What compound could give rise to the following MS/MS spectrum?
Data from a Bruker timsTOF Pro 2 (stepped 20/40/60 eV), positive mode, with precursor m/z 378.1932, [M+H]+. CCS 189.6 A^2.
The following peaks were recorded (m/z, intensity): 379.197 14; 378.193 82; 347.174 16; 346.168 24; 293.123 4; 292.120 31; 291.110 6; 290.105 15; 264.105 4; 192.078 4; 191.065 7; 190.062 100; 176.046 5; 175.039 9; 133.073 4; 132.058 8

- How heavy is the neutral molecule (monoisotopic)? 377.1852
- Formula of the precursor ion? C21H24N5O2+
- Major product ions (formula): 347.174 C20H21N5O+, 346.168 C20H20N5O+, 292.120 C16H14N5O+, 290.105 C16H12N5O+, 190.062 C9H8N3O2+
- Looking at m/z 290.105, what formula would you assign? C16H12N5O+
- Which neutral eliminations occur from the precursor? CH4O (methanol) to 346.168
- Top-ranked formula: C21H23N5O2
- What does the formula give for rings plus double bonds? 13
- What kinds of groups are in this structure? amide; methoxy; aniline nitrogen; benzene ring; pyridine; pyrazole
- In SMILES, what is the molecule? N1(C(=O)c2cnc3c(cnn3C)c2OC)CCN(CC2CC2)c2ccccc21
